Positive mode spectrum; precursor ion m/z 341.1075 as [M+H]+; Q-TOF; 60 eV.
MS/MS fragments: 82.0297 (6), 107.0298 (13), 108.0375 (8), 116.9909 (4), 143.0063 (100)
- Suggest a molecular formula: C16H18ClFN2O3
- Putative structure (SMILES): COCCN(Cc1ccc(F)cc1Cl)C(=O)c1c(C)noc1C
